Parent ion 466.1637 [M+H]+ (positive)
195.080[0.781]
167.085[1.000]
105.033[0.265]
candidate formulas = C20H28ClF3N3O2P (+1.0 ppm), C29H23NO5 (-2.6 ppm), C22H23N7O3S (-4.1 ppm), C21H31Cl2F2N3S (-4.2 ppm); 126 CHNOPSFCl formulas within 5 ppm
formula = C29H23NO5
fragments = 195.080 C14H11O+; 167.085 C13H11+; 105.033 C7H5O+
smiles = O=C(OC(C(=O)c1ccccc1)c1ccccc1)c1cccc(N2C(=O)C3CC=CCC3C2=O)c1
instrument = Orbitrap ID-X
collision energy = 30% (normalized)
